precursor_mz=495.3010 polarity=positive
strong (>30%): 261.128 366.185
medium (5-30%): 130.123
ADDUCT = [M]+
FORMULA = C33H39N2O2+
PRECURSOR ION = C33H39N2O2+
FRAGMENTS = 366.185 C26H24NO+; 261.128 C19H17O+; 130.123 C7H16NO+
CLASS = Anilides
SMILES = Cc1ccc(-c2ccc3c(c2)C=C(C(=O)Nc2ccc(C[N+](C)(C)C4CCOCC4)cc2)CCC3)cc1
INSTRUMENT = Orbitrap ID-X
COLLISION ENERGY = NCE 20%
